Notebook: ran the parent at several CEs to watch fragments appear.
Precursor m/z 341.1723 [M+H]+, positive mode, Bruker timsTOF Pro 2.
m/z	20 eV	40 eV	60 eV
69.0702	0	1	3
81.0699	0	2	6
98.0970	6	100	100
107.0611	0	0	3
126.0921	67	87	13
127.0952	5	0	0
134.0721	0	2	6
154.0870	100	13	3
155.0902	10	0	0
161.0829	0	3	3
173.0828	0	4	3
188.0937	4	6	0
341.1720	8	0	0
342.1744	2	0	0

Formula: C17H20N6O2
Smiles: Cc1cc(C)n2ncc(-c3noc(CN4CCCCCC4=O)n3)c2n1
